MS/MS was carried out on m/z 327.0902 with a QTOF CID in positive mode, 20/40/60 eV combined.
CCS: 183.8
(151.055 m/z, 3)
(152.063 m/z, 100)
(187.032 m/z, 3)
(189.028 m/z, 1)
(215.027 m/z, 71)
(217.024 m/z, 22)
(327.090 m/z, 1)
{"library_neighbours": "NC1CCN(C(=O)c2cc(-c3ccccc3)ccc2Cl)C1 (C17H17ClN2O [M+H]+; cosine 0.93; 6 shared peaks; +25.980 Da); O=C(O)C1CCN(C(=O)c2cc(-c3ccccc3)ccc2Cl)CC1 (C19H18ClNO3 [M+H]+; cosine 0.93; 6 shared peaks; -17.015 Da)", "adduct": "[M+H]+", "formula": "C18H15ClN2O2", "fragments": "215.027 C13H8ClO+, 187.032 C12H8Cl+, 152.063 C12H8+", "rdbe": "12", "groups": "amide; benzene ring; aryl chloride", "smiles": "Cc1noc(C)c1NC(=O)c1cc(-c2ccccc2)ccc1Cl"}
